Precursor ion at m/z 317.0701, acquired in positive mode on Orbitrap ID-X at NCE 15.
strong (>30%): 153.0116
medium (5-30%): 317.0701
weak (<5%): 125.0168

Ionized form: [M+H]+
Which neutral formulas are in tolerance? C14H12N4O3S (-0.6 ppm), C10H16F3N2O2PS (+1.9 ppm), C9H15F2N2O6P (-2.4 ppm), C13H16O7S (+3.6 ppm), C11H19ClFO5P (-4.6 ppm); 37 CHNOPSFCl formulas within 5 ppm
Give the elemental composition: C14H12N4O3S
What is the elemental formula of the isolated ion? C14H13N4O3S+
What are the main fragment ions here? 153.0116 C6H5N2OS+
Substructures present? amide; thioether; benzene ring; pyrimidine
What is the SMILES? O=C(CSc1ncccn1)NN=Cc1ccc2c(c1)OCO2
